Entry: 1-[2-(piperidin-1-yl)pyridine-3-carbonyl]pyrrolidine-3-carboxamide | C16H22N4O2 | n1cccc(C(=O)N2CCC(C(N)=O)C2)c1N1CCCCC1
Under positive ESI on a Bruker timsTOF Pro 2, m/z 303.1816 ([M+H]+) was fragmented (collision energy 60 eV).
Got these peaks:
78.034 <18.2> | 92.050 <11.9> | 116.050 <13.8> | 118.058 <11.6> | 119.061 <13.9> | 121.040 <11.7> | 131.061 <17.1> | 132.068 <12.9> | 133.077 <100.0> | 135.056 <8.6> | 145.077 <10.9> | 147.056 <19.3> | 156.069 <13.5> | 161.071 <80.4> | 169.077 <11.3> | 171.092 <29.6>
CCS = 166.5
